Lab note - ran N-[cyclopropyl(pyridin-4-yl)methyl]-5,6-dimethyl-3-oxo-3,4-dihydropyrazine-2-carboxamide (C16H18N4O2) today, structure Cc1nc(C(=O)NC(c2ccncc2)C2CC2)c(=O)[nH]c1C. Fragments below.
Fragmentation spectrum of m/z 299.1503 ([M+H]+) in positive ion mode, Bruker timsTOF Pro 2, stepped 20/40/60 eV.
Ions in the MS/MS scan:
#m/z  RA
80.050  0.16
117.058  0.12
130.066  0.22
132.079  0.37
147.093  0.20
148.100  0.22
149.108  0.20
299.151  1.00
